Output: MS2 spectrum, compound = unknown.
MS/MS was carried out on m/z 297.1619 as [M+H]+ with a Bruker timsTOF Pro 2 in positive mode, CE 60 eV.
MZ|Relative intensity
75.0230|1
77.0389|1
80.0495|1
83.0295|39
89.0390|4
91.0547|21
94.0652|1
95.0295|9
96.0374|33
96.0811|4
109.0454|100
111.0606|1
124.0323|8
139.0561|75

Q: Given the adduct [M+H]+, what is the neutral mass? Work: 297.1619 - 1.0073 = 296.1546 Da.
Exam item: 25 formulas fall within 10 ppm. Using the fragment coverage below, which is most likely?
C15H21FN2O3 +3.4 ppm, 100%
C13H18F2N6 -5.0 ppm, 75%
C8H18F2N8O2 +8.6 ppm, 88%
C10H19F3N6O -8.8 ppm, 63%
C15H21FN2O3 accounts for the largest share of fragment intensity and is selected (+3.4 ppm, RDBE 6).
Key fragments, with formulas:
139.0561 C8H8FO+, loss of C7H14N2O2
109.0454 C7H6F+, loss of C8H16N2O3; fluorobenzyl
96.0374 C6H5F+, loss of C9H17N2O3
91.0547 C7H7+, loss of C8H15FN2O3; benzyl/tropylium
83.0295 C5H4F+, loss of C10H18N2O3
Suggested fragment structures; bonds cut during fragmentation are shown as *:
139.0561 *Cc1cc(F)cc(OC)c1
109.0454 *Cc1cc(*)cc(F)c1
96.0374 *c1cc(*)cc(F)c1
The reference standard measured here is 2-{1-[(3-fluoro-5-methoxyphenyl)methyl]-3-hydroxypiperidin-3-yl}acetamide, C15H21FN2O3, COc1cc(F)cc(CN2CCCC(O)(CC(N)=O)C2)c1.
